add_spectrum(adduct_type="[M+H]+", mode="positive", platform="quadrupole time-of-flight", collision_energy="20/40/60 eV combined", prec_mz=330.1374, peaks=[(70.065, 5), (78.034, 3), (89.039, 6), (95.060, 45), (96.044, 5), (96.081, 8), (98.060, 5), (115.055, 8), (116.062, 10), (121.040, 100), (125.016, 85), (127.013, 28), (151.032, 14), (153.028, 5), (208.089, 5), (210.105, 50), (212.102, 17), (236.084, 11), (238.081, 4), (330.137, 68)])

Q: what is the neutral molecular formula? C18H20ClN3O
Elucidated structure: c1cc(Cl)ccc1C1CCCCCN1C(=O)Nc1ccncc1
Identified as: 2-(4-chlorophenyl)-N-(pyridin-4-yl)azepane-1-carboxamide
